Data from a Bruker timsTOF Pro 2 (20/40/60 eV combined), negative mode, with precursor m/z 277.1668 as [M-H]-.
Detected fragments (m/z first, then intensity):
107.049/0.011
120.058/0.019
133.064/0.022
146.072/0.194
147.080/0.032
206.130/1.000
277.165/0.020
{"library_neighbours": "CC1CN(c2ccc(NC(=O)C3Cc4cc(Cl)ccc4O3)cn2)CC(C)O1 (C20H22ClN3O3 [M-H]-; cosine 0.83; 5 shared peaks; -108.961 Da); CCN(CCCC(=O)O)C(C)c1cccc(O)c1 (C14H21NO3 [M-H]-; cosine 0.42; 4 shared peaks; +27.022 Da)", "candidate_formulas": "C14H22N4O2 (-0.7 ppm), C11H23FN4O3 (-4.8 ppm), C13H27ClN2O2 (-7.3 ppm), C14H27FO2S (+9.0 ppm); 10 CHNOPSFCl formulas within 10 ppm", "formula": "C14H22N4O2", "fragments": "206.130 C11H16N3O-; 146.072 C8H8N3-", "smiles": "CCNC(=O)Nc1ccc(N2CC(C)OC(C)C2)nc1"}
